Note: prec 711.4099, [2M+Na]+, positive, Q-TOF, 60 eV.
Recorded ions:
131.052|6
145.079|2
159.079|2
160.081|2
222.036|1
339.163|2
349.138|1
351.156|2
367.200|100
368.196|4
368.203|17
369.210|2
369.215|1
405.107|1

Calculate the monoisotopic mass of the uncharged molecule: 344.2100
What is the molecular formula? C20H28N2O3
Structural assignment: CCOC(=O)N(C)C1CCN(C(=O)c2ccc(C3CCC3)cc2)CC1
